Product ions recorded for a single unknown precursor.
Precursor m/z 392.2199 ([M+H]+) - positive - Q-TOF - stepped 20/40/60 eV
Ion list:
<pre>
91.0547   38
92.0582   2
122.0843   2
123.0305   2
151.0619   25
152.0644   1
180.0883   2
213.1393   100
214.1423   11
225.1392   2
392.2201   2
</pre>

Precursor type [M+H]+; M(neutral) = 392.2199 - 1.0073 = 391.2126 Da.
formula_candidates=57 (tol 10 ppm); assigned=C21H25N7O; error=+1.4 ppm; rdbe=13
Given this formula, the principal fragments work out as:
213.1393 C14H17N2+, loss of C7H9N5O
151.0619 C6H7N4O+, loss of C15H19N3
91.0547 C7H7+, loss of C14H19N7O; benzyl/tropylium
Fragment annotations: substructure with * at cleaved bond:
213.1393 *C(c1nccn1Cc1ccccc1)C(*)(C)C
151.0619 *C(=O)c1nc2n(n1)CCCN2
91.0547 *Cc1ccccc1
Correct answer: CC1(C)CN(C(=O)c2nc3n(n2)CCCN3)C1c1nccn1Cc1ccccc1 with formula C21H25N7O
